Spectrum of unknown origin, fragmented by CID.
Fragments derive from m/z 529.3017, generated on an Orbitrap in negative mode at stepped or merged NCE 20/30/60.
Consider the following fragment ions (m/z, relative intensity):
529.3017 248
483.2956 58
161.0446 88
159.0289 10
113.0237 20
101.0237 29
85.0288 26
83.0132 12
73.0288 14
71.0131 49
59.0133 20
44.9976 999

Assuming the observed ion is [M+HCOO]-, M is 529.3017 - 44.9982 = 484.3035 Da.
Against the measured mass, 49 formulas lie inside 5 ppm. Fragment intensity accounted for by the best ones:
C26H44O8 -0.3 ppm, 100%
C27H48O3S2 -2.0 ppm, 100%
C27H40N4O4 -3.0 ppm, 100%
Parsimony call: C26H44O8 (-0.3 ppm, RDBE 5) beats C27H48O3S2, which covers the fragments equally but needs more heteroatom kinds.
MS2 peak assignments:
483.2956 C26H43O8-, loss of formic acid from the adduct (CH2O2)
161.0446 C6H9O5-, loss of C21H36O5
71.0131 C3H3O2-, loss of C24H42O8
44.9976 CHO2-, loss of C26H44O8
Cleaved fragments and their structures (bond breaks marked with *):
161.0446 *C1OC(CO)C(O)C(O)C1O
71.0131 *C(O)C(*)CO
The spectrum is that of Darutoside, C26H44O8, SMILES CC1(C(O)CO)C=C2CCC3C(C)(C)C(OC4OC(CO)C(O)C(O)C4O)CCC3(C)C2CC1.
Biosynthetic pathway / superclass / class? Terpenoids > Diterpenoids
